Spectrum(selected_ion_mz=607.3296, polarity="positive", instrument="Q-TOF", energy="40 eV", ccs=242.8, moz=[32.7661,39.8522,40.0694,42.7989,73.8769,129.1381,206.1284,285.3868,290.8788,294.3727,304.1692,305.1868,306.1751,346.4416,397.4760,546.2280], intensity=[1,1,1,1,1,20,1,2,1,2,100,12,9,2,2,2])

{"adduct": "[2M+H]+", "formula": "C13H25N3O3S", "smiles": "N(CC1CCS(=O)(=O)C1)C(=O)NCCN1CCCCC1"}
